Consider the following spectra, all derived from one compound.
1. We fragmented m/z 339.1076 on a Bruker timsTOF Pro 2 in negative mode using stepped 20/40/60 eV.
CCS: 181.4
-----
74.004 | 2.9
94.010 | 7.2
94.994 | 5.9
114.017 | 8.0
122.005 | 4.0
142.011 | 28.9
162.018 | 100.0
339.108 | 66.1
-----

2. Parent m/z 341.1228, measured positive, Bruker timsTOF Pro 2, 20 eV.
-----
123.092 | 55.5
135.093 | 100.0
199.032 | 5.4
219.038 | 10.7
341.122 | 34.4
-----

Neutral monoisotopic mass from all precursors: 340.1149 from 339.1076 as [M-H]-, 340.1155 from 341.1228 as [M+H]+.
- State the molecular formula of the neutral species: C15H15F3N4O2
- Top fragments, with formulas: from the [M+H]+ precursor, 219.038 C8H6F3N2O2+, 199.032 C8H5F2N2O2+
- Connectivity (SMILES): CN(C)c1ncccc1CNC(=O)c1ccc(C(F)(F)F)c(=O)[nH]1
- Library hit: N-{[2-(dimethylamino)pyridin-3-yl]methyl}-6-oxo-5-(trifluoromethyl)-1,6-dihydropyridine-2-carboxamide
